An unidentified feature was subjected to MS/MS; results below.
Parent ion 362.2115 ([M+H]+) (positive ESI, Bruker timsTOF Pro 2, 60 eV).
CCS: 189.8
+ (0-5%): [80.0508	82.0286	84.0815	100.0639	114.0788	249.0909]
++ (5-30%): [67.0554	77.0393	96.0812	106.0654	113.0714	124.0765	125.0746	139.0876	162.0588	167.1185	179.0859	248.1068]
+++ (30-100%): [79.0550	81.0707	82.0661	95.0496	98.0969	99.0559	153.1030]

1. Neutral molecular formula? C16H31N3O4S
2. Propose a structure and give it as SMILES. NS(=O)(=O)CC1CCN(C(=O)NCCOC2CCCCCC2)CC1
